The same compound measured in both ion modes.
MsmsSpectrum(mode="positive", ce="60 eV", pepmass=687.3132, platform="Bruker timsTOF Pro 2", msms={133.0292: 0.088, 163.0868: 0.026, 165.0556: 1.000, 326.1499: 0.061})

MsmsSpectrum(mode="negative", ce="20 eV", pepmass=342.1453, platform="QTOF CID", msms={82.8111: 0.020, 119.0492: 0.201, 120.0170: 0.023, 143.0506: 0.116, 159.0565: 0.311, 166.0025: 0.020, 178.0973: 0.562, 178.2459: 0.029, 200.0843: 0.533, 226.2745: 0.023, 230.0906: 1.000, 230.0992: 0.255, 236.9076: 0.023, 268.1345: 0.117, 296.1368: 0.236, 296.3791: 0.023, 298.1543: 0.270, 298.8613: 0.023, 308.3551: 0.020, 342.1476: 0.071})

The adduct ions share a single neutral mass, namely 343.1530 from 687.3132 as [2M+H]+; 343.1526 from 342.1453 as [M-H]-.
1. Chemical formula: C18H21N3O4
2. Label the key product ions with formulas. from the [2M+H]+ precursor, 326.1499 C18H20N3O3+; 165.0556 C9H9O3+; 133.0292 C8H5O2+
3. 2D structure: COc1ccc(CNC(=O)c2ccn(C3CCCC3)n2)cc1C(=O)O
